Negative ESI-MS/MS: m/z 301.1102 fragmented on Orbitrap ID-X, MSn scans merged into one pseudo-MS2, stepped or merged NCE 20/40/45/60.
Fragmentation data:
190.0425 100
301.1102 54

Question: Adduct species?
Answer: [M-H]-
Question: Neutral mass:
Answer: 302.1186
Question: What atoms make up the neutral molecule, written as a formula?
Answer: C17H19ClN2O
Question: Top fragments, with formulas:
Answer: 190.0425 C11H9ClN-
Question: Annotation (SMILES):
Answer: Cc1[nH]c(-c2ccc(Cl)cc2)cc1C(=O)NC1CCCC1
